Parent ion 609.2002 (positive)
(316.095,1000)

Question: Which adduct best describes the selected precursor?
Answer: [2M+Na]+
Question: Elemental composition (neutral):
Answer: C18H15NO3
Question: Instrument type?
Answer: Bruker timsTOF Pro 2
Question: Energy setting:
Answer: 40 eV
Question: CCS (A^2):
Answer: 236.1
